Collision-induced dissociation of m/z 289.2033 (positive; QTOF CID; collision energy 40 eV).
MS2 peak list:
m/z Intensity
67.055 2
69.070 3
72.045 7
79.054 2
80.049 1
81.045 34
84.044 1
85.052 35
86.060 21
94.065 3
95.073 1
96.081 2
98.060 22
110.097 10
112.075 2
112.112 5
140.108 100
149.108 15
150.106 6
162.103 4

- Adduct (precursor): [M+H]+
- Elemental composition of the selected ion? C16H25N4O+
- Neutral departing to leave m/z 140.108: C8H11N3
- Deduce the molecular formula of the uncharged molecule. C16H24N4O
- Assigned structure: C1CN(Cc2nnc(C3CC3)n2C2CC2)C(C2CC2)CO1
